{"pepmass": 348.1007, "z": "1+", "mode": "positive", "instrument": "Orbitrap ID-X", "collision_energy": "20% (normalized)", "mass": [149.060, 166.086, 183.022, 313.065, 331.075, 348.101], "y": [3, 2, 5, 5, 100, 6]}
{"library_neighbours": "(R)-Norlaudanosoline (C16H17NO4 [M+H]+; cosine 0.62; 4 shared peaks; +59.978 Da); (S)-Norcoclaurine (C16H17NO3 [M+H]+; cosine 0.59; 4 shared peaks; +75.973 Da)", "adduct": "[M+NH4]+", "formula": "C16H14N2O4S", "fragments": "331.075 C16H15N2O4S+; 313.065 C16H13N2O3S+; 183.022 C7H7N2O2S+", "neutral_losses": "H3N (ammonia from the adduct) to 331.075", "smiles": "N#Cc1ccccc1S(=O)(=O)NCCc1cccc(C(=O)O)c1"}
